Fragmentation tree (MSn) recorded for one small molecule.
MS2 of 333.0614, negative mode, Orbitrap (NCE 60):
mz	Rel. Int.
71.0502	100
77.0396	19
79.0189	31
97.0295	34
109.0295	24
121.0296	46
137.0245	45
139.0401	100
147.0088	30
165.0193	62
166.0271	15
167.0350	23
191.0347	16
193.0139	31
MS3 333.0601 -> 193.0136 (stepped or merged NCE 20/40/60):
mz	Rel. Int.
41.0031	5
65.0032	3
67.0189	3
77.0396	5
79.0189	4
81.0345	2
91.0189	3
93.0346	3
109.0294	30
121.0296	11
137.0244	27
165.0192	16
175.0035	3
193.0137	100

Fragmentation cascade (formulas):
C16H13O8- -(C7H8O3)-> C9H5O5-
{"adduct": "[M-H]-", "formula": "C16H14O8", "class": "Flavonoids / Flavans", "smiles": "Cc1c(O)cc2c(c1O)C(=O)C(O)C(c1cc(O)c(O)c(O)c1)O2", "name": "Cedrin", "main_genus": "Cedrus"}
